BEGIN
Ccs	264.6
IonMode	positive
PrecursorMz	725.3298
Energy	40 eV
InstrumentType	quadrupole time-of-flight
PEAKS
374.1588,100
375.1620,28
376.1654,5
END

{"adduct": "[2M+Na]+", "neutral_mass": "351.1695", "formula": "C19H21N5O2"}
